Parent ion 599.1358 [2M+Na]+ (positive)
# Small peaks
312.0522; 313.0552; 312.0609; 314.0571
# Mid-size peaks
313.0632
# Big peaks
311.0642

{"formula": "C12H14F2N2O2S", "instrument": "Bruker timsTOF Pro 2", "collision_energy": "stepped 20/40/60 eV", "ccs": "227.4"}
